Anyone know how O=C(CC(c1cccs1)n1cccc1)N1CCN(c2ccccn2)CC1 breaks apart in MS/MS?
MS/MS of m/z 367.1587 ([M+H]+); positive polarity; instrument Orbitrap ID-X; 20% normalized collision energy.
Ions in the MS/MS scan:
strong (>30%): 137.0054 164.1181 300.1164
medium (5-30%): 190.0974
weak (<5%): 162.1025 367.1583
